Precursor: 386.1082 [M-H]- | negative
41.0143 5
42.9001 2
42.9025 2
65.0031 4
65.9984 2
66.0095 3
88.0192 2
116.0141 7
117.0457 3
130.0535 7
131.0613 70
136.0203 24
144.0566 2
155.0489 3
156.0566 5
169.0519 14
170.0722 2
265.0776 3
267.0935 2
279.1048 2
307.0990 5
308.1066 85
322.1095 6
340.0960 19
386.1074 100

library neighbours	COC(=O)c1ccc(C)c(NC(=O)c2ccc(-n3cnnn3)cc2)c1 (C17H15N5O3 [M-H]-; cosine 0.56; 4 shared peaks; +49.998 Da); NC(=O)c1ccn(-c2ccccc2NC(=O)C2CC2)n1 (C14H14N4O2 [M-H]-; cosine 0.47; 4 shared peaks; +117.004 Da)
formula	C18H18FN5O2S
precursor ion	C18H17FN5O2S-
smiles	COc1cc(F)ccc1-c1ncnc(Nc2cccc(CS(C)(=N)=O)c2)n1
name	Atuveciclib
instrument	Orbitrap ID-X, MSn scans merged into one pseudo-MS2
collision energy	NCE 20/30/40/60 merged
